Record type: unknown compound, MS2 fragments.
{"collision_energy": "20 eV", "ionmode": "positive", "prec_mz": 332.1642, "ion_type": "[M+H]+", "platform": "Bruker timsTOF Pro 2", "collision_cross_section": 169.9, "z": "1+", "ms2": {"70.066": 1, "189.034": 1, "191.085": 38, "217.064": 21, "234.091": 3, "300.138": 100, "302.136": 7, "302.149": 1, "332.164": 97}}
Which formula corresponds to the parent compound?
C14H25N3O4S
Propose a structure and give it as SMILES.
COC1CCCC1NC(=O)N1CCC(N2CCCS2(=O)=O)C1
What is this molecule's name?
rac-3-(1,1-dioxo-1lambda6,2-thiazolidin-2-yl)-N-[(1R,2R)-2-methoxycyclopentyl]pyrrolidine-1-carboxamide
